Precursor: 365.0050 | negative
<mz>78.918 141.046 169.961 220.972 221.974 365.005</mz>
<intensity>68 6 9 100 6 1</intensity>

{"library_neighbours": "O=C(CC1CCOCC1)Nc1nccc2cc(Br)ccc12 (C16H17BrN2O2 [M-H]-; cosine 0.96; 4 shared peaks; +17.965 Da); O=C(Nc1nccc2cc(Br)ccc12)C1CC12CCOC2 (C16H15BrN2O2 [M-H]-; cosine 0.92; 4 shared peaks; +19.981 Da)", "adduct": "[M-H]-", "formula": "C17H11BrN4O", "smiles": "N#Cc1ccc(NC(=O)c2ccn(-c3cccc(Br)c3)n2)cc1", "instrument": "Bruker timsTOF Pro 2", "collision_energy": "40 eV", "ccs": "194.7"}
